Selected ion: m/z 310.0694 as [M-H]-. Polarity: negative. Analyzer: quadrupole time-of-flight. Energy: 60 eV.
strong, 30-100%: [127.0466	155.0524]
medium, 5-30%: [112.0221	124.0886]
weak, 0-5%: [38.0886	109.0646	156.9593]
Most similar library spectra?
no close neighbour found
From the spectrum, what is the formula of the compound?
C13H17N3O2S2
Putative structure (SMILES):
COC(=O)c1csc(CSc2nnc(C(C)(C)C)[nH]2)c1
